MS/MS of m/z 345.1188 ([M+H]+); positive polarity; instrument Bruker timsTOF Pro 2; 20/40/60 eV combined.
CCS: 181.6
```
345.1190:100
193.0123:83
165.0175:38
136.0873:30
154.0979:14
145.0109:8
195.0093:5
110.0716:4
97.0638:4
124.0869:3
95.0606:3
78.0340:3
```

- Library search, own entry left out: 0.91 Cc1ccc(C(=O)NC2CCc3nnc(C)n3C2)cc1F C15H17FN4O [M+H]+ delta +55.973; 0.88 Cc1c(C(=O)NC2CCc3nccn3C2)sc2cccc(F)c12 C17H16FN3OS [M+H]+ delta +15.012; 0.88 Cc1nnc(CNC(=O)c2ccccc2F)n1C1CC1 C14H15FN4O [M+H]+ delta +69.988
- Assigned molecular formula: C17H17FN4OS
- Major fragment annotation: 193.0123 C10H6FOS+, 165.0175 C9H6FS+, 145.0109 C9H5S+, 136.0873 C7H10N3+, 110.0716 C5H8N3+
- Structure, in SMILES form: Cc1c(C(=O)NC2CCc3nnc(C)n3C2)sc2cccc(F)c12
